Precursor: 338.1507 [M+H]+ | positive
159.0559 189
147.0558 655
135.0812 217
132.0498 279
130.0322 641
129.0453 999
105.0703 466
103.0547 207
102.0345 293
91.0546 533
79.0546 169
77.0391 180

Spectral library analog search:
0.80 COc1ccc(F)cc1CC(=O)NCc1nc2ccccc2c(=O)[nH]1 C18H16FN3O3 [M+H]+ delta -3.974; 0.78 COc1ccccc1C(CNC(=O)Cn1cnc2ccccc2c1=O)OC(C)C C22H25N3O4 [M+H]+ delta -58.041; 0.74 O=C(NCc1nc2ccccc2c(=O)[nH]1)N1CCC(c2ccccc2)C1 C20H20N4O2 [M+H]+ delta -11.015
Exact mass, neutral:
337.1426
Proposed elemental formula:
C19H19N3O3
Give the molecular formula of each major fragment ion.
147.0558 C8H7N2O+, 135.0812 C9H11O+, 129.0453 C8H5N2+, 105.0703 C8H9+, 91.0546 C7H7+
Output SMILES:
COc1ccccc1CCNC(=O)Cn1cnc2ccccc2c1=O
Instrument:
Bruker timsTOF Pro 2
Which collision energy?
60 eV
Collision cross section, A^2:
179.3
